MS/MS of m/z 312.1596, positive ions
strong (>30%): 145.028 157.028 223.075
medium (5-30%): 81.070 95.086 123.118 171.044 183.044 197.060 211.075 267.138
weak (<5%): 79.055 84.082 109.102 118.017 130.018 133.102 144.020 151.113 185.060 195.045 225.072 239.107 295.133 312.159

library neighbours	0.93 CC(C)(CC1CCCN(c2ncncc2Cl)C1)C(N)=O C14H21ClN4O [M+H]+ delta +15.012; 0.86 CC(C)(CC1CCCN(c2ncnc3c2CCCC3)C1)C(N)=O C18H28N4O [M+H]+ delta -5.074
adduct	[M+H]+
neutral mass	311.1513
candidate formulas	C11H25N3O5S (+2.7 ppm), C14H22ClN5O (+3.3 ppm), C12H26NO6P (+8.2 ppm); 30 CHNOPSFCl formulas within 10 ppm
formula	C14H22ClN5O
groups	amide, piperidine, pyrimidine, aryl chloride
name	3-[1-(6-amino-5-chloropyrimidin-4-yl)piperidin-3-yl]-2,2-dimethylpropanamide
smiles	CC(C)(CC1CCCN(c2ncnc(N)c2Cl)C1)C(N)=O
instrument	Bruker timsTOF Pro 2
collision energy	40 eV
ccs	170.0
